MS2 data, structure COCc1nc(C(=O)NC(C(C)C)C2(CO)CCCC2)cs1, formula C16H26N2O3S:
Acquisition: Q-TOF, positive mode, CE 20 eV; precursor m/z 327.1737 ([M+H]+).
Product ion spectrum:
large [above 30% of base peak]: 173.0388; 327.1739 [C16H27N2O3S+]. medium [5-30%]: 81.0699 [C6H9+]; 95.0855 [C7H11+]; 137.1331 [C10H17+]; 141.0121 [C5H5N2OS+]; 156.0120 [C6H6NO2S+].
